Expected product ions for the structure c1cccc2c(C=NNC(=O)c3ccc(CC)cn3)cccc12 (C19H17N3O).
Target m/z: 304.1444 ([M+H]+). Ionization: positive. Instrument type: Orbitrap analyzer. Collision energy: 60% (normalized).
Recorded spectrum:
79.054,34
95.049,3
106.065,5 C7H8N+
124.075,100
133.076,4 C8H9N2+
145.065,8
154.065,14 C11H8N+
155.060,12
